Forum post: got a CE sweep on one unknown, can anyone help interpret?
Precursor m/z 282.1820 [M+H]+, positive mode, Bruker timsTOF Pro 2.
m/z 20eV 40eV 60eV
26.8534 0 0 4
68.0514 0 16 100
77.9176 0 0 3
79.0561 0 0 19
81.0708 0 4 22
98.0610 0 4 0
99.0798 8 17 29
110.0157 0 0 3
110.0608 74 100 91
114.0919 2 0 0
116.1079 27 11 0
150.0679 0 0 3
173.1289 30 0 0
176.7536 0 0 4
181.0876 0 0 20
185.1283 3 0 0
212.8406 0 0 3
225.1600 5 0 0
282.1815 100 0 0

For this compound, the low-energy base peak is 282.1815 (C14H24N3O3+) and the high-energy base peak is 68.0514 (C4H6N+).
{"fragments": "173.1289 C8H17N2O2+; 116.1079 C6H14NO+; 110.0608 C6H8NO+; 99.0798 C6H11O+; 81.0708 C6H9+; 79.0561 C6H7+; 68.0514 C4H6N+", "formula": "C14H23N3O3", "smiles": "Cc1noc(C)c1CN(C)C(=O)NC(C)C1CCCO1"}
